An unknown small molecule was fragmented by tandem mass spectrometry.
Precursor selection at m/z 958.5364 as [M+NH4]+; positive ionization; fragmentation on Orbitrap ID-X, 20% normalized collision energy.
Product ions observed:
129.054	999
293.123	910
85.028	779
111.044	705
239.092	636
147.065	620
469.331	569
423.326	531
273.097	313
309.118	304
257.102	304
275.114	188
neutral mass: 940.5032
formula: C48H76O18
groups: carboxylic acid, alcohol, glycoside
smiles: CC1CCC2(C(=O)O)CCC3(C(=O)O)C(=CCC4C5(C)CCC(OC6OC(CO)C(O)C(OC7OC(C)C(OC8OC(C)C(O)C(O)C8O)C(O)C7O)C6O)C(C)(C)C5CCC43C)C2C1C
